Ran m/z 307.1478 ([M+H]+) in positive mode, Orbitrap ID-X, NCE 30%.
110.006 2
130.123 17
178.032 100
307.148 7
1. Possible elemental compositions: C16H22N2O2S (+1.1 ppm), C15H24ClFO3 (+2.4 ppm), C14H24FO4P (+2.9 ppm), C13H20F6O (-4.3 ppm); 16 CHNOPSFCl formulas within 5 ppm
2. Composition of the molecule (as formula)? C16H22N2O2S
3. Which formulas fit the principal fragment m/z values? 178.032 C9H8NOS+, 130.123 C7H16NO+
4. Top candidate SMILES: Cc1oc(-c2cccs2)nc1CN1CCCC(CCO)C1
